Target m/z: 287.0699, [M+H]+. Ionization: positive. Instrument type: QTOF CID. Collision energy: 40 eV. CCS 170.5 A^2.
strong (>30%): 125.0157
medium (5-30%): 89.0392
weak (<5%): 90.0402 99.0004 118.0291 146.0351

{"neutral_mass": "286.0621", "formula": "C14H11ClN4O", "diagnostic_ions": "125.0157 = chlorobenzyl", "groups": "amide; benzene ring; aryl chloride", "smiles": "O=C(NCc1ccc(Cl)cc1)c1cccc2nn[nH]c12"}
